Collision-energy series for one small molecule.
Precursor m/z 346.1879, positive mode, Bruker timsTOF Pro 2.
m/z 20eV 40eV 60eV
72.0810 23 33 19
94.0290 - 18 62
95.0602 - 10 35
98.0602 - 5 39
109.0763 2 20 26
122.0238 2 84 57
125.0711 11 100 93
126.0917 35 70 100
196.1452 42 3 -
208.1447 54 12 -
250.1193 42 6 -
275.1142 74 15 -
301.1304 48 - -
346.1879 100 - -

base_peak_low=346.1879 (C17H24N5O3+); base_peak_high=126.0917 (C7H12NO+)
ADDUCT: [M+H]+
FRAGMENTS: 301.1304 C15H17N4O3+, 275.1142 C13H15N4O3+, 250.1193 C12H16N3O3+, 208.1447 C11H18N3O+, 196.1452 C10H18N3O+, 126.0917 C7H12NO+, 125.0711 C6H9N2O+, 122.0238 C6H4NO2+
FORMULA: C17H23N5O3
SMILES: CCN1CCOC(CNC(=O)c2cc[nH]c(=O)c2)C1c1ccnn1C
